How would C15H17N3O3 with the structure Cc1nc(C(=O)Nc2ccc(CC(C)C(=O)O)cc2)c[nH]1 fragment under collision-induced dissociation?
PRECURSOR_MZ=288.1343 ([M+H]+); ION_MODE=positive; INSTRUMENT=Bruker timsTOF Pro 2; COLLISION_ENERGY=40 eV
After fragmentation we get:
81.045 8
106.066 6
109.040 100
197.095 2
CCS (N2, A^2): 165.3
